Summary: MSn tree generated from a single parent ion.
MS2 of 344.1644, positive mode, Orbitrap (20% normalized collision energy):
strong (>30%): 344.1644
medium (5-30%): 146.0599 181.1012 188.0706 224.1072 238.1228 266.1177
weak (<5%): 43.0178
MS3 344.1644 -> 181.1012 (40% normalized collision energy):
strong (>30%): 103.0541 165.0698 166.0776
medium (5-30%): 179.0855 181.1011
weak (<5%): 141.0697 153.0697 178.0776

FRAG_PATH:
C23H22NO2+ -(C9H9NO2)-> C14H13+
ADDUCT: [M+H]+
FORMULA: C23H21NO2
NAME: N-(3-acetylphenyl)-2,2-diphenylpropanamide
SMILES: CC(=O)c1cccc(NC(=O)C(C)(c2ccccc2)c2ccccc2)c1
